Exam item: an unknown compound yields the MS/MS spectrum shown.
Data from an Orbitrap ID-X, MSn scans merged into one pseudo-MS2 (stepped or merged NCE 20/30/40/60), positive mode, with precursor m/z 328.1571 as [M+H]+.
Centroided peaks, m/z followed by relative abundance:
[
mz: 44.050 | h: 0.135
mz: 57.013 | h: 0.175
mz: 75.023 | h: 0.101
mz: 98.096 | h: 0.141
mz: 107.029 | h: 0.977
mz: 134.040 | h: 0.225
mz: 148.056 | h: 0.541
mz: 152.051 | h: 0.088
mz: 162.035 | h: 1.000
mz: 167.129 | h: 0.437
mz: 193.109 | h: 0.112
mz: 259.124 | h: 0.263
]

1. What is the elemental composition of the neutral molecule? C17H18FN5O
2. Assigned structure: O=C(c1cc2cc(F)ccc2[nH]1)N1CCCC(Cn2ccnn2)C1
